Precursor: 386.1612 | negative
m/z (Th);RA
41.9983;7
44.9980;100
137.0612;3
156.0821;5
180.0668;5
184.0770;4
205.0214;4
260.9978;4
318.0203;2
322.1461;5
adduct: [M+HCOO]-
formula: C20H23NO4
rdbe: 10
groups: amide, alcohol, methoxy, benzene ring
smiles: COc1cc(OC)cc(C(=O)NCC2(O)CCc3ccccc3C2)c1
instrument: Orbitrap ID-X
collision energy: 60% (normalized)
